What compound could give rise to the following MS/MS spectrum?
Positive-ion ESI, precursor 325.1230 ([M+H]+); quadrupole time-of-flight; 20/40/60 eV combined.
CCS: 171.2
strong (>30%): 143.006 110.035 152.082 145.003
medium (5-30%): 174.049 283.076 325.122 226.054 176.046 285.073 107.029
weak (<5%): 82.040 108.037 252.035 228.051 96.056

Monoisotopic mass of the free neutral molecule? 324.1153. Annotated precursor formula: C15H19ClFN4O+. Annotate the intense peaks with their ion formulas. 283.076 C12H13ClFN4O+, 174.049 C8H10ClFN+, 152.082 C7H10N3O+, 143.006 C7H5ClF+, 110.035 C4H4N3O+, 108.037 C7H5F+, 107.029 C7H4F+, 82.040 C3H4N3+. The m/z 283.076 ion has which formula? C12H13ClFN4O+. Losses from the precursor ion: C3H6 (propene) to 283.076. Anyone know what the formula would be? C15H18ClFN4O. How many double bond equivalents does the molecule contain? 8. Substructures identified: urea; benzene ring; pyrazole; aryl fluoride; aryl chloride. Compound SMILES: CC(C)n1nccc1NC(=O)N(C)Cc1c(F)cccc1Cl.
